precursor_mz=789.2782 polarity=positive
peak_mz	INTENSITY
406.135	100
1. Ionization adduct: [2M+Na]+
2. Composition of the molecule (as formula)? C18H20F3N3O3
3. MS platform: Bruker timsTOF Pro 2
4. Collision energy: 20 eV
5. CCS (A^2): 261.1
